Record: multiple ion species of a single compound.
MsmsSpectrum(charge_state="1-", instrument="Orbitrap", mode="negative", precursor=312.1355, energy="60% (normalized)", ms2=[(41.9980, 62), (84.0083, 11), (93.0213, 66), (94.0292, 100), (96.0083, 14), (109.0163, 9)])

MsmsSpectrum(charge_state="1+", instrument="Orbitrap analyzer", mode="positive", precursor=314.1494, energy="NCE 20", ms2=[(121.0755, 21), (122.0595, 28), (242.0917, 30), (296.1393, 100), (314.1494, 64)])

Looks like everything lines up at 313.1428 from 312.1355 as [M-H]-, 313.1421 from 314.1494 as [M+H]+ neutral.
FORMULA: C17H19N3O3
FRAGMENTS: from the [M-H]- precursor, 94.0292 C5H4NO-; 93.0213 C5H3NO-; 41.9980 CNO-
SMILES: C(=O)(NCC(O)c1ccccn1)c1ccnc(OCC2CC2)c1
